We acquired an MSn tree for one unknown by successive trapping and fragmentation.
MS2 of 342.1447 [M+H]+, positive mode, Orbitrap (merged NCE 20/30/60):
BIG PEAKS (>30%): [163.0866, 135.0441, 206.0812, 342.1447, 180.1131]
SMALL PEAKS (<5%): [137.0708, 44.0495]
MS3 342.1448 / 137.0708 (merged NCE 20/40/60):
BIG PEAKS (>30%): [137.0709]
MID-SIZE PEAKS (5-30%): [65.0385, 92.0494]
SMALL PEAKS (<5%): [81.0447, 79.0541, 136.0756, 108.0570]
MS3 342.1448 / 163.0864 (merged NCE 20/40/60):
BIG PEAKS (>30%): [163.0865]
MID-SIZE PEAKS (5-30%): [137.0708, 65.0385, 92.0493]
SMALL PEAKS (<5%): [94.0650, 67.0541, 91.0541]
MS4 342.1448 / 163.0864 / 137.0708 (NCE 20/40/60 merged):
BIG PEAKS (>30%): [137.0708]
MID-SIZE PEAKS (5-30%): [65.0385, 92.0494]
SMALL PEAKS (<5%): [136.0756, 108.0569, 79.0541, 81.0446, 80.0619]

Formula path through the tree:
C18H20N3O4+, minus C11H11NO3 gives C7H9N2O+
C18H20N3O4+, minus C9H9NO3 gives C9H11N2O+, minus C2H2 gives C7H9N2O+
Assigned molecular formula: C18H19N3O4
Report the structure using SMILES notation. O=C(Cc1ccc2c(c1)OCO2)NCCn1nc2c(cc1=O)CCC2
